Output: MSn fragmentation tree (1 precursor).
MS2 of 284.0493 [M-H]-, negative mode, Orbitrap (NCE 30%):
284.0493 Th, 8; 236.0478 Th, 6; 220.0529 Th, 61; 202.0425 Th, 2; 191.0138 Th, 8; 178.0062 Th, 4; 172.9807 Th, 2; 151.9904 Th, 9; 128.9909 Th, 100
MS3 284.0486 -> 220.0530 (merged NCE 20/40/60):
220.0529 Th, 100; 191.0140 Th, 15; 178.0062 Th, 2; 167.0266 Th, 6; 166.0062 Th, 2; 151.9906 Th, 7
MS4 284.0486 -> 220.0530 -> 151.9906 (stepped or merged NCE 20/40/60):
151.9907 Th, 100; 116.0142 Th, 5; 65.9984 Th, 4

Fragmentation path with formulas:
C13H12ClFNO3- -(CHFO2)-> C12H11ClNO- -(C5H8)-> C7H3ClNO-
1. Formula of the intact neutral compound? C13H13ClFNO3
2. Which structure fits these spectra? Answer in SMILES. O=C(NC1(C(=O)O)CCCC1)c1cc(Cl)ccc1F
3. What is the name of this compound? 1-(5-chloro-2-fluorobenzamido)cyclopentane-1-carboxylic acid
